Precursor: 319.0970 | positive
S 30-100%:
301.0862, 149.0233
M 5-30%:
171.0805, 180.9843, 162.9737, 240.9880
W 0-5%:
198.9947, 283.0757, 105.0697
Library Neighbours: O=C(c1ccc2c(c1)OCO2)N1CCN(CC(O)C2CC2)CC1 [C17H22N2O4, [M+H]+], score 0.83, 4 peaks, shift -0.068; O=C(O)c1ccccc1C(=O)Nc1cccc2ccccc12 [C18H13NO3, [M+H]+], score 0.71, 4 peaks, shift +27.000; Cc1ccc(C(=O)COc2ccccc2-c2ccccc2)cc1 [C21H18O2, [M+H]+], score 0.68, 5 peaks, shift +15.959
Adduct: [M+H]+
Formula: C20H14O4
Class: Benzene and substituted derivatives / Benzophenones
Smiles: c1cccc(-c2cc(C(=O)c3ccccc3C(=O)O)ccc2O)c1
Name: Fendizoic acid
Instrument: Orbitrap ID-X
Collision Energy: NCE 20
